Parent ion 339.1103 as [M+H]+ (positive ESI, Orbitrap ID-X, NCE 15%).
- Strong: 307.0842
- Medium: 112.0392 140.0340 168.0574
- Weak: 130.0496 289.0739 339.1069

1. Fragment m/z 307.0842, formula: C15H16ClN2O3+
2. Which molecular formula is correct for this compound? C16H19ClN2O4
3. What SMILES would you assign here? O(C)C(C)(CNC(=O)CN1C(=O)CCC1=O)c1cccc(Cl)c1
